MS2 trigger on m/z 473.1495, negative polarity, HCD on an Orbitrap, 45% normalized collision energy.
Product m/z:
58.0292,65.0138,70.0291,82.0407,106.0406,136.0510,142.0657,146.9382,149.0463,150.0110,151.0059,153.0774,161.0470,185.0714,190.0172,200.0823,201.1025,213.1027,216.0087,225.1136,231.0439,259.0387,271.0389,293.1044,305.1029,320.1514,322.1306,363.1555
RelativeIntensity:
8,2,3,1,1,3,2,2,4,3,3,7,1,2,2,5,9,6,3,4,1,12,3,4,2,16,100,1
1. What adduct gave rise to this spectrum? [M-H]-
2. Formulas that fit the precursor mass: C25H23ClN6O2 (-0.7 ppm), C22H26N4O6S (-1.1 ppm), C14H24F6N4O7 (+3.9 ppm), C20H25F3N4O4S (+4.0 ppm), C14H27FN6O9S (+5.0 ppm); 166 CHNOPSFCl formulas within 5 ppm
3. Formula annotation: C25H23ClN6O2
4. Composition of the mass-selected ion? C25H22ClN6O2-
5. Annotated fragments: 322.1306 C17H16N5O2-, 293.1044 C16H13N4O2-, 259.0387 C12H8ClN4O-, 225.1136 C13H13N4-, 213.1027 C13H13N2O-, 201.1025 C12H13N2O-, 149.0463 C6H5N4O-, 58.0292 C2H4NO-
6. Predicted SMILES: O=C(CCCc1nnc2c(=O)n(-c3ccc(Cl)cc3)ccn12)NCCc1c[nH]c2ccccc12
7. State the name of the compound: 4-[7-(4-CHLOROPHENYL)-8-OXO-7H,8H-[1,2,4]TRIAZOLO[4,3-A]PYRAZIN-3-YL]-N-[2-(1H-INDOL-3-YL)ETHYL]BUTANAMIDE
